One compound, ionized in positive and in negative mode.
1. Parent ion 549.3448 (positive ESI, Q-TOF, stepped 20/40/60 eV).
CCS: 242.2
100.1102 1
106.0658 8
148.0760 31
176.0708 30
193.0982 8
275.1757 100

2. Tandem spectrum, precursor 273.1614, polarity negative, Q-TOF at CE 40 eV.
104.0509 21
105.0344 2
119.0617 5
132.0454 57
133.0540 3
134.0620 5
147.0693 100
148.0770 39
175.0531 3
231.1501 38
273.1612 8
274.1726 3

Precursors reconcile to 274.1688 from 549.3448 as [2M+H]+; 274.1687 from 273.1614 as [M-H]-.
formula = C16H22N2O2
fragments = from the [2M+H]+ precursor, 275.1757 C16H23N2O2+; 193.0982 C10H13N2O2+; 176.0708 C10H10NO2+; 148.0760 C9H10NO+; 106.0658 C7H8N+
smiles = CC(=O)Nc1ccc(CC(=O)NC2CCCCC2)cc1
name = N-cyclohexyl-2-(4-acetamidophenyl)acetamide
